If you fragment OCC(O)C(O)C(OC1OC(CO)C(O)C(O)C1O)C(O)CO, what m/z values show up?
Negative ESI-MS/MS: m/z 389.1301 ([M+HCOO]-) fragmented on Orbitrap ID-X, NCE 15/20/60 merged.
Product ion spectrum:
Mz <- c(59.0134, 71.0134, 85.0290, 89.0239, 101.0239, 113.0240, 119.0346, 143.0344, 161.0450, 179.0555, 343.1226)
height <- c(420, 149, 27, 108, 38, 27, 42, 22, 43, 229, 999)
